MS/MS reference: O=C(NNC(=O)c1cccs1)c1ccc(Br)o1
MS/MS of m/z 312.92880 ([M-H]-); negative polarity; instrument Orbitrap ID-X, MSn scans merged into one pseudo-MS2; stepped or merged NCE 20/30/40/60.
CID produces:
312.92763 611
166.99163 441
148.99849 86
123.00216 115
94.99609 96
78.91848 999
50.00346 91
41.99832 591
